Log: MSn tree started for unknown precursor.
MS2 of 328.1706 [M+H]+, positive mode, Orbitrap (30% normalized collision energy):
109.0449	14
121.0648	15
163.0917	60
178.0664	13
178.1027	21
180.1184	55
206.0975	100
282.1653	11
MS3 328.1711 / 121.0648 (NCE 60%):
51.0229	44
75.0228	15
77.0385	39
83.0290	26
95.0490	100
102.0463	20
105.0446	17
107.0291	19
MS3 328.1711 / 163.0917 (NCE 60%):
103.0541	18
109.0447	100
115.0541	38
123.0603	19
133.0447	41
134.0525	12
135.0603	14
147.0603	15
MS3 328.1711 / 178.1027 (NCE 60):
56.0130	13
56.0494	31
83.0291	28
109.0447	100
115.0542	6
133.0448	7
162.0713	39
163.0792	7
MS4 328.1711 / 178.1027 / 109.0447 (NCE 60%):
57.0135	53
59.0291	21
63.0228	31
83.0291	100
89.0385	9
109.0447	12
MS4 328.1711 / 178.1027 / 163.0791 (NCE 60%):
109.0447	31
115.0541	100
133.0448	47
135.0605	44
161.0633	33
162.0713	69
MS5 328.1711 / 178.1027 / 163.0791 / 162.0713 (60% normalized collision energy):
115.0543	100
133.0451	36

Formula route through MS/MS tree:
C20H23FNO2+, minus C12H14FNO gives C8H9O+
C20H23FNO2+, minus C9H11NO2 gives C11H12F+
C20H23FNO2+, minus C9H10O2 gives C11H13FN+, minus C4H7N gives C7H6F+
C20H23FNO2+, minus C9H10O2 gives C11H13FN+, minus CH3 gives C10H10FN+, minus H gives C10H9FN+
formula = C20H22FNO2
smiles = c1(F)ccc(C2CCN(C(=O)C(O)Cc3ccccc3)CC2)cc1
